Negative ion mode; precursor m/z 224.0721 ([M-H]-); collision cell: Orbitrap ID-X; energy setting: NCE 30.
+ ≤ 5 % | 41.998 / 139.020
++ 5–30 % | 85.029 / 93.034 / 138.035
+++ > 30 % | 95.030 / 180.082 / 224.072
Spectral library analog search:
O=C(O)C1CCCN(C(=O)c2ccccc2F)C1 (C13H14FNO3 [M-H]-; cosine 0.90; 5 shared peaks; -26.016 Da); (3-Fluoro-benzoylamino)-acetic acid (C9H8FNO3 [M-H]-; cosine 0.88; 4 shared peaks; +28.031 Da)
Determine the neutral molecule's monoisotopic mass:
225.0801
Elemental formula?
C11H12FNO3
Major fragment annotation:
180.082 C10H11FNO-; 95.030 C6H4F-; 85.029 C4H5O2-
Proposed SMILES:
CC(C)(NC(=O)c1ccc(F)cc1)C(=O)O
